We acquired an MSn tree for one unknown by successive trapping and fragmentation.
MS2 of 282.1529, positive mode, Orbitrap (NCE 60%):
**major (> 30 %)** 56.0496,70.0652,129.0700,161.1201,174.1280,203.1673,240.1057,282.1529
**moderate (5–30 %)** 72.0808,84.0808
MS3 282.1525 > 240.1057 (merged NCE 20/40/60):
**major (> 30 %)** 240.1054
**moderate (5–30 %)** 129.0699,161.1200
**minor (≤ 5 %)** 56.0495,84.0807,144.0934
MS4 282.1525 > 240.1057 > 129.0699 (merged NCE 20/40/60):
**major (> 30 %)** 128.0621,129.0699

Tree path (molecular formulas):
C15H24NO2S+ -(C3H6)-> C12H18NO2S+ -(C2H9NO2S)-> C10H9+
Adduct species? [M+H]+. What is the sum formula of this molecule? C15H23NO2S. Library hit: Pridopidine. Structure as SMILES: N1(CCC)CCC(c2cccc(S(C)(=O)=O)c2)CC1.
